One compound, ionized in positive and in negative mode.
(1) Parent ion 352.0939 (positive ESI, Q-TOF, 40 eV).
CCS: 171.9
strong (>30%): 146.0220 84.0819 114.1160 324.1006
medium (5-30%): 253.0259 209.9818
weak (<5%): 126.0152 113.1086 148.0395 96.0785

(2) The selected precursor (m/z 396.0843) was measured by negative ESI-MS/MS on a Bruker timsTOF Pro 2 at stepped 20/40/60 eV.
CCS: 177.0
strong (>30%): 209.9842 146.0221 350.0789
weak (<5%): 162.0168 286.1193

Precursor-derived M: 351.0866 from 352.0939 as [M+H]+, 351.0861 from 396.0843 as [M+HCOO]-.
Molecular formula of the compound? C13H16F3N3O3S. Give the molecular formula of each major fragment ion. from the [M+H]+ precursor, 324.1006 C12H17F3N3O2S+, 253.0259 C8H8F3N2O2S+, 146.0220 C6H3F3N+, 114.1160 C6H14N2+, 84.0819 C5H10N+. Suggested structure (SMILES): CC(C)C1C(=O)NCCN1S(=O)(=O)c1ccc(C(F)(F)F)nc1. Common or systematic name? 3-(propan-2-yl)-4-{[6-(trifluoromethyl)pyridin-3-yl]sulfonyl}piperazin-2-one.
